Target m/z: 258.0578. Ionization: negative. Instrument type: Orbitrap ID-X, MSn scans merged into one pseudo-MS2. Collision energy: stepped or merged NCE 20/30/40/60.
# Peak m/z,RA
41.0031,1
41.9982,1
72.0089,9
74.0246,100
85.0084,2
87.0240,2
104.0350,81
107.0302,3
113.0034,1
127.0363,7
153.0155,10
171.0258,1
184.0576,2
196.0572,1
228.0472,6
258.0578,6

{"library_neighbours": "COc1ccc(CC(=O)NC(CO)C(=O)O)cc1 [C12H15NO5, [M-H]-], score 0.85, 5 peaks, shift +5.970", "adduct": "[M-H]-", "neutral_mass": "259.0656", "candidate_formulas": "C9H13F4NOS (-1.2 ppm), C8H16Cl2FN3O (-1.4 ppm), C11H11F2NO4 (-2.1 ppm), C14H10FNO3 (+2.3 ppm), C7H18NO5PS (+2.9 ppm); 15 CHNOPSFCl formulas within 5 ppm", "formula": "C11H11F2NO4", "fragments": "153.0155 C8H3F2O-, 104.0350 C3H6NO3-, 74.0246 C2H4NO2-", "diagnostic_ions": "74.0246 = glycinate", "rdbe": "6", "smiles": "O=C(Cc1ccc(F)c(F)c1)NC(CO)C(=O)O"}
